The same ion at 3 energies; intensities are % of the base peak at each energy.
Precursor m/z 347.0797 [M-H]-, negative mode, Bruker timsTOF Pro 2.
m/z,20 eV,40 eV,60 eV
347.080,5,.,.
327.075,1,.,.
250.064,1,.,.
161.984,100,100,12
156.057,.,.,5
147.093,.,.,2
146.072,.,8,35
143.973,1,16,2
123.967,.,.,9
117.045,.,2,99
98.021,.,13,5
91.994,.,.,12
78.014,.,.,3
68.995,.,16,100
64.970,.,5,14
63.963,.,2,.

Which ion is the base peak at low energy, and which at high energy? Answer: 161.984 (C2H3F3NO2S-) and 68.995 (CF3-), respectively.
fragments: 161.984 C2H3F3NO2S-; 146.072 C8H8N3-; 143.973 C2HF3NOS-; 117.045 C7H5N2-; 68.995 CF3-; 64.970 HO2S-
formula: C13H15F3N4O2S
smiles: O=S(=O)(NCc1nc2ccccc2n1C1CC1)NCC(F)(F)F
